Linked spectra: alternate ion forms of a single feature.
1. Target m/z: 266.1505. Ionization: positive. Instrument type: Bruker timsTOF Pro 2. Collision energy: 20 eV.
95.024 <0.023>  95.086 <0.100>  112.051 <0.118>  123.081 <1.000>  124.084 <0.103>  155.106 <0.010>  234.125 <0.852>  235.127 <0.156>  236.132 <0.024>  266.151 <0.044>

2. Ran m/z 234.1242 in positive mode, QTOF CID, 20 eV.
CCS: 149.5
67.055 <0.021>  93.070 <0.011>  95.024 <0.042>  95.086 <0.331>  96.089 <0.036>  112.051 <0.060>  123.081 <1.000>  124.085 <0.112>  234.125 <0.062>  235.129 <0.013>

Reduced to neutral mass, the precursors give 265.1432 from 266.1505 as [M+H]+, 265.1431 from 234.1242 as [M+H-CH3OH]+.
FORMULA	C13H19N3O3
FRAGMENTS	from the [M+H-CH3OH]+ precursor, 123.081 C8H11O+; 112.051 C4H6N3O+; 95.086 C7H11+; 95.024 C4H3N2O+
NAME	methyl 2-(1H-pyrazole-3-amido)cycloheptane-1-carboxylate
SMILES	COC(=O)C1CCCCCC1NC(=O)c1cc[nH]n1
